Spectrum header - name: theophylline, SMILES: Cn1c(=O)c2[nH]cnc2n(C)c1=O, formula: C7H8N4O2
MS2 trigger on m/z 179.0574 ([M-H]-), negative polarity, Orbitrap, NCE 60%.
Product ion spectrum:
# Moderate [5-30%]
44.9977, 67.0296, 107.0118
# Major [above 30% of base peak]
65.9979, 79.0170, 94.0404, 122.0352, 135.0067 [C5HN3O2-], 135.0304 [C5H3N4O-], 164.0331 [C6H4N4O2-]
